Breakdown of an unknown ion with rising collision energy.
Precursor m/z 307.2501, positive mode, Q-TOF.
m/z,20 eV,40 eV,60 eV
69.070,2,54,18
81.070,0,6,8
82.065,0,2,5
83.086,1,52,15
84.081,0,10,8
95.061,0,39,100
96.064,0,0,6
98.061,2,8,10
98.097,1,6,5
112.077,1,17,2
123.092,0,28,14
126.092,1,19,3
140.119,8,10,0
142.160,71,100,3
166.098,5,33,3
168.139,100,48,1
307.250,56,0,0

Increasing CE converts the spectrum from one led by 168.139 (C10H18NO+) to one led by 95.061 (C5H7N2+).
Determine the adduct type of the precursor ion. [M+H]+. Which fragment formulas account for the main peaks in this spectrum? 168.139 C10H18NO+, 166.098 C8H12N3O+, 142.160 C9H20N+, 126.092 C7H12NO+, 123.092 C7H11N2+, 112.077 C6H10NO+, 98.061 C5H8NO+, 95.061 C5H7N2+. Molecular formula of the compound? C17H30N4O. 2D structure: Cc1[nH]ncc1CCCNC(=O)N1CCCC1CC(C)(C)C.
